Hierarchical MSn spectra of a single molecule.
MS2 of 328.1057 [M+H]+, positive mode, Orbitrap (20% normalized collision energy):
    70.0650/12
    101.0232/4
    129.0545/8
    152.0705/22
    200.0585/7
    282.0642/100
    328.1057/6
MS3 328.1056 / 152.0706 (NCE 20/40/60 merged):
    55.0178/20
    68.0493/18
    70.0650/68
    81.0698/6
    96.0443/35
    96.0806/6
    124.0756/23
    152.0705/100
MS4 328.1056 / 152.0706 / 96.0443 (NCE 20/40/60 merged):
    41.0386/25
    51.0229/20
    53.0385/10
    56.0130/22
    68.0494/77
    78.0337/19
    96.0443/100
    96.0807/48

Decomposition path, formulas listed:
C14H19ClN3O4+, minus C6H9ClN2O2 gives C8H10NO2+, minus C3H4O gives C5H6NO+
formula	C14H18ClN3O4
smiles	CCOC(=O)CCC(=O)N1CCC(Oc2ncc(Cl)cn2)C1
